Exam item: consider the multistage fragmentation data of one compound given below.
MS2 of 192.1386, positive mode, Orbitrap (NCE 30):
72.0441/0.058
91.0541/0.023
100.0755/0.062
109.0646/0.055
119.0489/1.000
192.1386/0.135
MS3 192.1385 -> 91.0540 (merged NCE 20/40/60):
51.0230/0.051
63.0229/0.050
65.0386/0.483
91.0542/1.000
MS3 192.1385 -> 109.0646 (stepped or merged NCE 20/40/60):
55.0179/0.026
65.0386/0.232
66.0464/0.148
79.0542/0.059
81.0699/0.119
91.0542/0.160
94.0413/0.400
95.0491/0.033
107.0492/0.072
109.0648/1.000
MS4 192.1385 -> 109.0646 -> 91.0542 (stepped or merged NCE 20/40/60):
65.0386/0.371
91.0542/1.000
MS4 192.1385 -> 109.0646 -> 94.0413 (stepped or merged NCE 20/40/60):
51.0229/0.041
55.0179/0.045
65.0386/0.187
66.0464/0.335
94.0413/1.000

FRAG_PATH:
C12H18NO+ -(C5H11NO)-> C7H7+
ADDUCT	[M+H]+
FORMULA	C12H17NO
CLASS	Toluenes
SMILES	CCN(CC)C(=O)c1cccc(C)c1
NAME	Diethyltoluamide
